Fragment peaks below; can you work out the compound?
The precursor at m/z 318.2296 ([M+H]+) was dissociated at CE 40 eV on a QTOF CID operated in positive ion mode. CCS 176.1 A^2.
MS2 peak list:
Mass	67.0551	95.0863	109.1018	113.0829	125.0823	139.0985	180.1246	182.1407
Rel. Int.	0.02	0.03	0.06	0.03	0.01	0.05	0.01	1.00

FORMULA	C17H27N5O
SMILES	Cc1nnc(N2CCN(C(=O)CC3CC4CCC3C4)CC2)n1C
